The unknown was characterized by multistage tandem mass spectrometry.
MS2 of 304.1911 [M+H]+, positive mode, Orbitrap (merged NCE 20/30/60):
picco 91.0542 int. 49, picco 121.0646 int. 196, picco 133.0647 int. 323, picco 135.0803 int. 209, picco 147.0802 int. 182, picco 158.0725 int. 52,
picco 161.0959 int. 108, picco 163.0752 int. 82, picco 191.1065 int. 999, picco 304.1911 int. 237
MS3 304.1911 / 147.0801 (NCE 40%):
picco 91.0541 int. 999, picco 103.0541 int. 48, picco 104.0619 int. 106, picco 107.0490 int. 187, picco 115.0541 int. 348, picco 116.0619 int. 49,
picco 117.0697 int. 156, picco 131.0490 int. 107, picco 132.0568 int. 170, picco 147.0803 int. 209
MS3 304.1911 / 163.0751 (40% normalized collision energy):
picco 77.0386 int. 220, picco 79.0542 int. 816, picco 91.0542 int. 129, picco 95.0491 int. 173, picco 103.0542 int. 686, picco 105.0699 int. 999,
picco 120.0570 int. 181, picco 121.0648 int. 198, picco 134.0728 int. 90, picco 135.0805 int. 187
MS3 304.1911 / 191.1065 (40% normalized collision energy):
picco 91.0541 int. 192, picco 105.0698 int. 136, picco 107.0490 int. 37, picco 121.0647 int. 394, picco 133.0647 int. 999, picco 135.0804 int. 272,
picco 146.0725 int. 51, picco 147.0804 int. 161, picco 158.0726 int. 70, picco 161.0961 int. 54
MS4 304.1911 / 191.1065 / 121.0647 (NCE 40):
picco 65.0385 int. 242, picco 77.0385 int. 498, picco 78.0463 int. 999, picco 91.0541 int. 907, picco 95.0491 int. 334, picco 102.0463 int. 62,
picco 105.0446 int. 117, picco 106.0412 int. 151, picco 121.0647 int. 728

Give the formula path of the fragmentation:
C18H26NO3+, minus C8H15NO2 gives C10H11O+
C18H26NO3+, minus C8H15NO gives C10H11O2+
C18H26NO3+, minus C6H11NO gives C12H15O2+, minus C4H6O gives C8H9O+
{"formula": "C18H25NO3", "class": "Benzenoids / Benzene and substituted derivatives", "smiles": "COc1ccc(C2(C(=O)N3CCCCC3)CCOCC2)cc1"}
